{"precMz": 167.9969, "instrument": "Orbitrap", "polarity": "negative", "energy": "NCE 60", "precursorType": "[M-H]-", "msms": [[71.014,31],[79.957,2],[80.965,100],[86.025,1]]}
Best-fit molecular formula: C3H7NO5S. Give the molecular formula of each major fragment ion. 80.965 HO3S-; 71.014 C3H3O2-. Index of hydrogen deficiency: 1. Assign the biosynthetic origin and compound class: Amino acids and Peptides / Small peptides / Aminoacids. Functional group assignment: carboxylic acid, primary amine, sulfonic acid. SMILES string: S(=O)(=O)(O)CC(N)C(=O)O. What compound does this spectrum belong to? L-Cysteic acid. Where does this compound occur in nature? Homo sapiens.
